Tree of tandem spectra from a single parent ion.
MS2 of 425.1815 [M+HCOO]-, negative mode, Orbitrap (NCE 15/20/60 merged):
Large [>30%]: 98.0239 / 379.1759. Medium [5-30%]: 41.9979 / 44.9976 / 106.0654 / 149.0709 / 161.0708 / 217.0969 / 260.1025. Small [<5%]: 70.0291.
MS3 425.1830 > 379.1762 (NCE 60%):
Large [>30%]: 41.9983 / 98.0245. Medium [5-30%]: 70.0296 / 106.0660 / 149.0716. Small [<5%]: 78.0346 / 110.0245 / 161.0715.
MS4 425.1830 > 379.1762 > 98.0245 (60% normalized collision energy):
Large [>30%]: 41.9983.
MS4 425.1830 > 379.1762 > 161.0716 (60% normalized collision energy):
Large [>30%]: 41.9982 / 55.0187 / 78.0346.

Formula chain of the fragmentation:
C22H25N4O5- -(CH2O2)-> C21H23N4O3- -(C17H19N3O)-> C4H4NO2-
C22H25N4O5- -(CH2O2)-> C21H23N4O3- -(C12H14N2O2)-> C9H9N2O-
Elemental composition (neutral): C21H24N4O3. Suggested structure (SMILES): c1cncc(CNC(=O)CCNC(=O)C2CC(=O)N(Cc3ccccc3)C2)c1. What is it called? 3-[(1-benzyl-5-oxopyrrolidin-3-yl)formamido]-N-[(pyridin-3-yl)methyl]propanamide.
